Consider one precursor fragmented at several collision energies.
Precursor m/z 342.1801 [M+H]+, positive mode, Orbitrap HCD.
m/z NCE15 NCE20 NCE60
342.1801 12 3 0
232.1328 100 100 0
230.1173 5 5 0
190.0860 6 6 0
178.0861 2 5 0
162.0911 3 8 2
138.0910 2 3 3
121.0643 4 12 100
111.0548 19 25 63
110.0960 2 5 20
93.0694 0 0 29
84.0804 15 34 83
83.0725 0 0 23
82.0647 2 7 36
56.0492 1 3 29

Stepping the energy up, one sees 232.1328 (C14H18NO2+) lose its lead to 121.0643 (C8H9O+).
fragments: 232.1328 C14H18NO2+; 121.0643 C8H9O+; 111.0548 C5H7N2O+; 110.0960 C7H12N+; 93.0694 C7H9+; 84.0804 C5H10N+; 83.0725 C5H9N+; 82.0647 C5H8N+
formula: C19H23N3O3
smiles: c1cccc(OC(C)C(=O)N2CCC(Oc3ncc(C)cn3)CC2)c1
